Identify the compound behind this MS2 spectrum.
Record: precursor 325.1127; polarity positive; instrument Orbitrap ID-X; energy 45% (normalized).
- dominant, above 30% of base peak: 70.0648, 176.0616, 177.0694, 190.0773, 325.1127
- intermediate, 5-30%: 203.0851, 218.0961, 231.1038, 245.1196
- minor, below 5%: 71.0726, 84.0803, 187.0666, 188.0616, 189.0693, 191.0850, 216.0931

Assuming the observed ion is [M+H]+, M is 325.1127 - 1.0073 = 324.1054 Da.
We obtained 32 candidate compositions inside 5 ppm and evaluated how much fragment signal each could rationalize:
C14H17FN4O2S -0.6 ppm, 100%
C12H11F3N8 -1.4 ppm, 95%
C15H21N2O2PS -2.2 ppm, 100%
C22H13FN2 -2.6 ppm, 95%
C9H20N6O3S2 +4.9 ppm, 95%
While C14H17FN4O2S and C15H21N2O2PS explain an equal share of the peaks, the assignment goes to C14H17FN4O2S (-0.6 ppm, RDBE 8).
Explaining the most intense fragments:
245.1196 C13H14FN4+, loss of CH4O2S
190.0773 C10H9FN3+, loss of C4H9NO2S
177.0694 C6H13N2O2S+, loss of C8H5FN2
176.0616 C9H7FN3+, loss of C5H11NO2S
70.0648 C4H8N+, loss of C10H10FN3O2S; pyrrolinium (proline/pyrrolidine immonium)
Likely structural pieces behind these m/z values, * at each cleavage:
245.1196 *N(C)C1CCN(c2ncnc3ccc(F)cc23)C1
177.0694 *N1CCC(N(C)S(C)(=O)=O)C1
70.0648 *C1CCN(*)C1
Note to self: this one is n1cnc(N2CCC(N(C)S(C)(=O)=O)C2)c2cc(F)ccc12, C14H17FN4O2S.
